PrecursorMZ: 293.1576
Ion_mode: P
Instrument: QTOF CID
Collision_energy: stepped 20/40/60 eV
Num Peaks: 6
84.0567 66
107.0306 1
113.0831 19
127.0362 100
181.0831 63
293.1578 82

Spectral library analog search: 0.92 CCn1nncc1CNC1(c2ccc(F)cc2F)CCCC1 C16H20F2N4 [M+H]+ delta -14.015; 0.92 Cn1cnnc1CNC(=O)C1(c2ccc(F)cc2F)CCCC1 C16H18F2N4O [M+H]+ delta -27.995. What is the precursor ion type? [M+H]+. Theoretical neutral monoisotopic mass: 292.1500. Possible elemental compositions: C10H24N6S2 (-0.2 ppm), C15H18F2N4 (+1.3 ppm), C10H16N10O (-1.8 ppm), C17H21FO3 (+9.8 ppm); 17 CHNOPSFCl formulas within 10 ppm. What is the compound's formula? C15H18F2N4. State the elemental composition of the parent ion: C15H19F2N4+. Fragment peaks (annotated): 181.0831 C11H11F2+, 127.0362 C7H5F2+, 113.0831 C4H9N4+, 84.0567 C3H6N3+. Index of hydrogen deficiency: 8. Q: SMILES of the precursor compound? n1cc(CNC2(c3ccc(F)cc3F)CCCC2)n(C)n1.
